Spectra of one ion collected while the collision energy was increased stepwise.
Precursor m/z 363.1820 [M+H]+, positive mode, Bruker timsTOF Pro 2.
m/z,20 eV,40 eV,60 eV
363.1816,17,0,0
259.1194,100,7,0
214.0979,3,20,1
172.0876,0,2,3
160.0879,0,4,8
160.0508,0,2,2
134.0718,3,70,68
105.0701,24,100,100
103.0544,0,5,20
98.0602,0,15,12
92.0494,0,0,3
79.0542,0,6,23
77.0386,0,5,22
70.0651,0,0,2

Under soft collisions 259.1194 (C13H15N4O2+) leads; under hard collisions 105.0701 (C8H9+) leads.
{"formula": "C21H22N4O2", "smiles": "CC(c1ccccc1)n1c(NC(=O)C2CCCC(=O)N2)nc2ccccc21", "name": "(2R)-6-oxo-N-[1-(1-phenylethyl)-1H-1,3-benzodiazol-2-yl]piperidine-2-carboxamide"}
